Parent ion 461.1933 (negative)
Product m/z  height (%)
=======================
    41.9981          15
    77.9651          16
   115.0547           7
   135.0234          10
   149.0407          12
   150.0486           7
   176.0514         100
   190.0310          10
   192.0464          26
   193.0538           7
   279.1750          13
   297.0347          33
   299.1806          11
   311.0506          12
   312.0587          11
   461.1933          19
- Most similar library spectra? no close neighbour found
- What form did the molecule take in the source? [M-H]-
- Possible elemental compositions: C18H40Cl2N4OS2 (-3.2 ppm), C24H31FN2O4S (+3.7 ppm), C19H35ClF3N2O3P (-4.4 ppm); 109 CHNOPSFCl formulas within 5 ppm
- Formula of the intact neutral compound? C24H31FN2O4S
- Ion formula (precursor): C24H30FN2O4S-
- Give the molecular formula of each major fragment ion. 312.0587 C13H13FN2O4S-, 311.0506 C13H12FN2O4S-, 192.0464 C10H7FNO2-, 190.0310 C10H5FNO2-, 176.0514 C10H7FNO-, 149.0407 C9H6FO-, 77.9651 NO2S-, 41.9981 CNO-
- Which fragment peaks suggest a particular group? 41.9981 = cyanate
- Top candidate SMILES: O=C(NS(=O)(=O)N1CCC1)c1cc(C2CC2)c(OCC23CC4CC(CC(C4)C2)C3)cc1F
- MS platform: Orbitrap ID-X
- Which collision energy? NCE 60%
